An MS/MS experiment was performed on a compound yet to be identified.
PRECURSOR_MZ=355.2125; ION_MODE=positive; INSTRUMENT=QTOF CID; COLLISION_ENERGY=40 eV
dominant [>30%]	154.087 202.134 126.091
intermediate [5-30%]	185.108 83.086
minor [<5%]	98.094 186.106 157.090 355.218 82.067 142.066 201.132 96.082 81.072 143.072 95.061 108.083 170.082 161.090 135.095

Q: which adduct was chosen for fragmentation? [M+H]+. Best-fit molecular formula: C20H26N4O2. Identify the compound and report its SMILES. c1cccc2c(CNC(=O)CC3CCCCNC3=O)cc(N(C)C)nc12. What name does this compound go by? N-{[2-(dimethylamino)quinolin-4-yl]methyl}-2-(2-oxoazepan-3-yl)acetamide.
